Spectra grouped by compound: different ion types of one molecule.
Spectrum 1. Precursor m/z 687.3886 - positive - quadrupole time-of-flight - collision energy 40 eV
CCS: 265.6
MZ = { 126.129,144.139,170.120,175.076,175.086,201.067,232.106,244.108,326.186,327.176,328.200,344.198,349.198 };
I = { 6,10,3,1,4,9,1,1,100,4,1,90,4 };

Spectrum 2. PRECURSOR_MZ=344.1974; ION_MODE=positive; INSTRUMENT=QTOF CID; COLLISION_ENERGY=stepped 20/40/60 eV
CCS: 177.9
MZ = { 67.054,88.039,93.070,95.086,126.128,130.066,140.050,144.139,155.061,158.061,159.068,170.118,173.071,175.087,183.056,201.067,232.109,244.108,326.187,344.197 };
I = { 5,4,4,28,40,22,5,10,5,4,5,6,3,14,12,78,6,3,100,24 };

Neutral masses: 343.1907 from 687.3886 as [2M+H]+; 343.1901 from 344.1974 as [M+H]+.
Proposed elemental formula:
C19H25N3O3
Peak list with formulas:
from the [M+H]+ precursor, 326.187 C19H24N3O2+, 201.067 C11H9N2O2+, 130.066 C9H8N+, 126.128 C8H16N+, 95.086 C7H11+
Translate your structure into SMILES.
CN(CC1CCCCC1O)C(=O)NCc1cc(=O)[nH]c2ccccc12
Name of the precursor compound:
3-[(2-hydroxycyclohexyl)methyl]-3-methyl-1-[(2-oxo-1,2-dihydroquinolin-4-yl)methyl]urea
